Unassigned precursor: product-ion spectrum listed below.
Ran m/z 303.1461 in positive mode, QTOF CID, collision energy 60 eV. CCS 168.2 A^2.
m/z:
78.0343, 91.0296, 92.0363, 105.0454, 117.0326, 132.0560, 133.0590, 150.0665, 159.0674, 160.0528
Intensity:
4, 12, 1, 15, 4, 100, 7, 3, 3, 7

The [M+H]+ assignment implies a neutral mass of 303.1461 - 1.0073 = 302.1388 Da.
Note: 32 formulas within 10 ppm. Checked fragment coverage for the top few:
C13H23N2O4P -2.4 ppm, 97%
C15H18N4O3 +3.1 ppm, 100%
C9H19N8O2P +6.5 ppm, 100%
C10H16F2N8O -8.9 ppm, 96%
C15H21ClF2N2 +8.9 ppm, 94%
Rather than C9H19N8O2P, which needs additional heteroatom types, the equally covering C15H18N4O3 is selected (+3.1 ppm, RDBE 9).
Fragment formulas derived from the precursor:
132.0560 C7H6N3+, loss of C8H13NO3
78.0343 C5H4N+, loss of C10H15N3O3
Fragment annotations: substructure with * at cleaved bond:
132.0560 *c1ccnc2c1ncn2C
Solution: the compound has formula C15H18N4O3 and SMILES Cn1cnc2c(C(=O)N3CCOC4(CCOC4)C3)ccnc21.
